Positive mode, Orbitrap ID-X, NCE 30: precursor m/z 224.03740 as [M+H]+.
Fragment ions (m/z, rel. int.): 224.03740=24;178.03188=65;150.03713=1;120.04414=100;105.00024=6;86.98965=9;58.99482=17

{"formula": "C10H9NO3S", "name": "Dihydroaeruginoic acid", "smiles": "C1SC(c2ccccc2O)=NC1C(=O)O"}
